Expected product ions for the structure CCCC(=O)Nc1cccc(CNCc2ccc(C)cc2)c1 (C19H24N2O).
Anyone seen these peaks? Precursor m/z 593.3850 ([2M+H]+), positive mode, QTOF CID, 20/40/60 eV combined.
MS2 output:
{105.0701, 80.0}; {176.1077, 12.7}; {191.1195, 6.6}; {210.1284, 7.9}; {280.1698, 13.6}; {297.1965, 100.0}
CCS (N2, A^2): 242.3
